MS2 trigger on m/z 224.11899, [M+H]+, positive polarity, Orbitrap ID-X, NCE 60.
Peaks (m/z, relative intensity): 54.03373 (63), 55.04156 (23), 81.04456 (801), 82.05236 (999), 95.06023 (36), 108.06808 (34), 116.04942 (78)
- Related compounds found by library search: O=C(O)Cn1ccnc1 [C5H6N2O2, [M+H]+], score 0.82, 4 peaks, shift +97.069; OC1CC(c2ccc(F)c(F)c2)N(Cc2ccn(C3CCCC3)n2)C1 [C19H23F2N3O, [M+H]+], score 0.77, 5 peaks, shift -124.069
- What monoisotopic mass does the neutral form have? 223.1109
- what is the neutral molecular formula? C14H13N3
- formula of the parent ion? C14H14N3+
- So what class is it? Organoheterocyclic compounds > Imidazopyridines
- Substructure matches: nitrile; benzene ring; imidazole
- In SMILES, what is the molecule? N#Cc1ccc(C2CCCc3cncn32)cc1
- Compound: Fadrozole
